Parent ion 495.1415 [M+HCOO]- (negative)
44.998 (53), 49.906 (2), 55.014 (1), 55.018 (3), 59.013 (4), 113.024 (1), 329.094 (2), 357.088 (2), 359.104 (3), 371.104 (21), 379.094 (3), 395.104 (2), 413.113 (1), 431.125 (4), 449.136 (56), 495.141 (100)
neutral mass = 450.1445
candidate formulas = C25H26N2O2S2 (-0.6 ppm), C23H27ClO7 (-2.7 ppm), C15H27ClF3N4O4P (+5.0 ppm); 142 CHNOPSFCl formulas within 5 ppm
formula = C23H27ClO7
neutral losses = CH2O2 (formic acid from the adduct) to 449.136
class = Carbohydrates and carbohydrate conjugates
smiles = OCC1OC(c2ccc(Cl)c(Cc3ccc(OC4CCOC4)cc3)c2)C(O)C(O)C1O
name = Empagliflozin
instrument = Orbitrap ID-X
collision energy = NCE 15/20/60 merged
